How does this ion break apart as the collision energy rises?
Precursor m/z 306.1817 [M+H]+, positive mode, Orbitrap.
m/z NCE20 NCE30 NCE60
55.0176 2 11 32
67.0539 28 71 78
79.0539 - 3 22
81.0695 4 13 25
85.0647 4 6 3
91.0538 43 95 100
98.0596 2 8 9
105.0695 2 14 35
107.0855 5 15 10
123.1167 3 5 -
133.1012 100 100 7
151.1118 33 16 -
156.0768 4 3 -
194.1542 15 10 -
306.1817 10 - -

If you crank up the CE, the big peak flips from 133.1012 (C10H13+) to 91.0538 (C7H7+).
Fragments: 194.1542 C12H20NO+, 151.1118 C10H15O+, 133.1012 C10H13+, 107.0855 C8H11+, 105.0695 C8H9+, 91.0538 C7H7+, 81.0695 C6H9+, 79.0539 C6H7+
Formula: C16H23N3O3
Smiles: O=C(NCCn1ccc(=O)[nH]c1=O)C1CC1C1CCCCC1
